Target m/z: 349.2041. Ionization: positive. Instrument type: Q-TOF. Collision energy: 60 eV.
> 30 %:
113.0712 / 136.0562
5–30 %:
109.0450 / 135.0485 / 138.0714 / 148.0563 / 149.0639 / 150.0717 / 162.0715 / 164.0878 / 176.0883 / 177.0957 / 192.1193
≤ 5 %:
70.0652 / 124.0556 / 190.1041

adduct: [M+H]+
formula: C18H25FN4O2
precursor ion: C18H26FN4O2+
fragments: 192.1193 C12H15FN+, 136.0562 C8H7FN+, 113.0712 C5H9N2O+
diagnostic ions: 109.0450 = fluorobenzyl
smiles: Cc1cc(F)ccc1N1CCCC(NC(=O)CN2CCCNC2=O)C1
